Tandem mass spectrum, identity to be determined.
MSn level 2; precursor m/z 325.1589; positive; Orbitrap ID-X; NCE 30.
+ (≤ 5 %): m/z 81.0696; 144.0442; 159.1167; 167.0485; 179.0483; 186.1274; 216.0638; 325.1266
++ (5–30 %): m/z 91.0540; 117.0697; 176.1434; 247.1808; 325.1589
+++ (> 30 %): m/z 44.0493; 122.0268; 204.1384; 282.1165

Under [M+H]+, neutral M equals 325.1589 - 1.0073 = 324.1516 Da.
5 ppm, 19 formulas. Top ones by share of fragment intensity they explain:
C13H25FN2O4S -0.9 ppm, 73%
C11H19F3N6O2 -1.7 ppm, 90%
C14H18F2N6O +1.9 ppm, 93%
C16H24N2O3S +2.7 ppm, 99%
C14H18F2N6O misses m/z 247.1808; C16H24N2O3S gets it as C15H23N2O+.
Formula C16H24N2O3S matches the most product ion signal (+2.7 ppm, 6 rings plus double bonds).
Major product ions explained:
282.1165 C14H20NO3S+, loss of C2H5N
247.1808 C15H23N2O+, loss of CH2O2S
204.1384 C13H18NO+, loss of C3H7NO2S
122.0268 C3H8NO2S+, loss of C13H17NO
44.0493 C2H6N+, loss of C14H19NO3S
Which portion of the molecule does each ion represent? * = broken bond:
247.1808 *N(C)CC(=O)N1CCCCC(c2ccccc2)C1
204.1384 *C(=O)N1CCCCC(c2ccccc2)C1
122.0268 *CN(C)S(C)(=O)=O
Everything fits C1C(c2ccccc2)CCCCN1C(=O)CN(C)S(C)(=O)=O, a C16H24N2O3S molecule.
